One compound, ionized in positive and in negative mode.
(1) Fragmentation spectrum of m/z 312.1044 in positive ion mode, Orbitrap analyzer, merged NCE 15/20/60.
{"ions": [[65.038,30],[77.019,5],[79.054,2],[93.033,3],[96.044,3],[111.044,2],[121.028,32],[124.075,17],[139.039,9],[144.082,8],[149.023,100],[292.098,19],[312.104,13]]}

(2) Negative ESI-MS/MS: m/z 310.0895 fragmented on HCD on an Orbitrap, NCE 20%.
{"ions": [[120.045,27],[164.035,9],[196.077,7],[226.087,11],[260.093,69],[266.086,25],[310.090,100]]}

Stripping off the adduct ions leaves 311.0971 from 312.1044 as [M+H]+; 311.0968 from 310.0895 as [M-H]-.
FORMULA: C15H15F2NO4
FRAGMENTS: from the [M-H]- precursor, 260.093 C14H14NO4-, 226.087 C14H12NO2-, 196.077 C13H10NO-, 164.035 C8H6NO3-, 120.045 C7H6NO-
SMILES: C1(F)(F)C2CCCOC21CNC(=O)c1cccc(C(=O)O)c1
